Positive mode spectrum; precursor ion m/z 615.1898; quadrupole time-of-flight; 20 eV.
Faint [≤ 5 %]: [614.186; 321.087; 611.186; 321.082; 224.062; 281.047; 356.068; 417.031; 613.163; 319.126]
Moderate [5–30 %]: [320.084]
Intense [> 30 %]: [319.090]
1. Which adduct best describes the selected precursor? [2M+Na]+
2. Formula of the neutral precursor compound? C14H17FN2O2S
